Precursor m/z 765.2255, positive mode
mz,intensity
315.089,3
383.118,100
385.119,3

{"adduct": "[2M+H]+", "formula": "C19H18N4O3S", "instrument": "Bruker timsTOF Pro 2", "collision_energy": "40 eV", "ccs": "256.4"}
